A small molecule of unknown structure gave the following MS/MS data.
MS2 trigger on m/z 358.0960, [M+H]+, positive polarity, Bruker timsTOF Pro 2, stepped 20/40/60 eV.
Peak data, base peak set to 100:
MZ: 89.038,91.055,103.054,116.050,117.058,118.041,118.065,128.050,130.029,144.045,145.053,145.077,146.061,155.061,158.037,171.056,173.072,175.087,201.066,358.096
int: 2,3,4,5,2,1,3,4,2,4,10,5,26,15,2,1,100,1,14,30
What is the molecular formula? C18H16ClN3O3
Please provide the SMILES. COc1cc(NC(=O)Cc2nn(C)c(=O)c3ccccc23)ccc1Cl
